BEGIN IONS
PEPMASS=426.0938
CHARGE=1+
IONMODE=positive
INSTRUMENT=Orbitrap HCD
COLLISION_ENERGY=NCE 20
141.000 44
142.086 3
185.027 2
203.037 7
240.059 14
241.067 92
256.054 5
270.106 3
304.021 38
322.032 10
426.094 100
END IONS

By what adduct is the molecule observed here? [M+H]+. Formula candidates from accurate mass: C13H21ClN5O7P (-0.4 ppm), C21H19N3O3S2 (-0.6 ppm), C21H11N7O4 (-1.7 ppm), C16H19F4N3O2S2 (+2.5 ppm), C19H24NO4PS2 (-4.5 ppm); 118 CHNOPSFCl formulas within 5 ppm. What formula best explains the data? C21H19N3O3S2. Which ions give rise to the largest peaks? 304.021 C13H10N3O2S2+, 240.059 C13H10N3S+, 141.000 C6H5O2S+. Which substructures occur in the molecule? aniline nitrogen, sulfonamide, benzene ring, pyridine, thiazole. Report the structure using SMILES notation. CCOc1ccccc1S(=O)(=O)Nc1cccc(-c2nc3cccnc3s2)c1C.
